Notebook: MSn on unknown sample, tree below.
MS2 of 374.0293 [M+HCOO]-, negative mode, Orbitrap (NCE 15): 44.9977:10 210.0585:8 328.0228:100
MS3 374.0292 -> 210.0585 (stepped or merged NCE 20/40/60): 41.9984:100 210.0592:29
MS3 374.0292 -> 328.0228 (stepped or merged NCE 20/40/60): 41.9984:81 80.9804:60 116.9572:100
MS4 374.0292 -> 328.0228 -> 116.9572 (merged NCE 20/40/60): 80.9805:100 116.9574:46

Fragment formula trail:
C15H17ClNO4S2- -(C5H5ClO2S)-> C10H12NO2S-
C15H17ClNO4S2- -(CH2O2)-> C14H15ClNO2S2- -(C10H13NO2S)-> C4H2ClS-
- Which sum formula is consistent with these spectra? C14H16ClNO2S2
- Tentative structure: O=C(NCCC(CCO)c1cccs1)c1ccc(Cl)s1
